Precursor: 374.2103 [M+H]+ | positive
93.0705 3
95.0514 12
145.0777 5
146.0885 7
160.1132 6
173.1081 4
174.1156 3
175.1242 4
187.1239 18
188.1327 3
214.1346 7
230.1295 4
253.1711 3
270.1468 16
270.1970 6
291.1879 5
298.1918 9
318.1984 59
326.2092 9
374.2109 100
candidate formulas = C18H24FN7O (+1.0 ppm), C13H24F5N7 (+4.5 ppm), C14H33Cl2N5O2 (+5.1 ppm), C13H30F2N5O3P (-6.5 ppm), C17H31ClF3NO2 (+9.3 ppm); 55 CHNOPSFCl formulas within 10 ppm
formula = C18H24FN7O
fragments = 326.2092 C17H24N7+; 253.1711 C14H22FN2O+; 95.0514 C6H7O+
rdbe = 10
smiles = C1CCCC1(F)C(=O)NCC12CCCC1CN(c1ccc3nnnn3n1)C2
instrument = Bruker timsTOF Pro 2
collision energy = 20/40/60 eV combined
ccs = 190.2
